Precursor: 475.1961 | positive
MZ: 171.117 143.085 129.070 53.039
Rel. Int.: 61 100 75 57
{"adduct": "[M+H]+", "formula": "C25H30O9", "precursor_ion": "C25H31O9+", "rdbe": "11", "np_class": "Terpenoids; Sesquiterpenoids; Guaiane sesquiterpenoids", "smiles": "C=C1CC(OC(=O)C(=CCO)COC(=O)C(C)=CCO)C2C(=C)C(=O)OC2C2C(C)C(=O)CC12", "instrument": "Orbitrap ID-X", "collision_energy": "NCE 60"}
